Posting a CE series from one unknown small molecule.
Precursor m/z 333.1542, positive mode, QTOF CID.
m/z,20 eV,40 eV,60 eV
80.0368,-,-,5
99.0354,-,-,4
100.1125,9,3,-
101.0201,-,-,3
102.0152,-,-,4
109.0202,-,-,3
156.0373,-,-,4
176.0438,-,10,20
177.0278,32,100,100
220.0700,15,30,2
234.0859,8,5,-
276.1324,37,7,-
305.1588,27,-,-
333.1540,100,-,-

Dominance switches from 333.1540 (C14H20F3N4O2+) to 177.0278 (C6H4F3N2O+) across the collision energy range.
adduct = [M+H]+
fragments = 305.1588 C13H20F3N4O+; 276.1324 C12H17F3N3O+; 220.0700 C8H9F3N3O+; 177.0278 C6H4F3N2O+; 176.0438 C6H5F3N3+
formula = C14H19F3N4O2
name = 4-[1-methyl-5-(trifluoromethyl)-1H-pyrazole-3-carbonyl]-1-(2-methylpropyl)piperazin-2-one
smiles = CC(C)CN1CCN(C(=O)c2cc(C(F)(F)F)n(C)n2)CC1=O
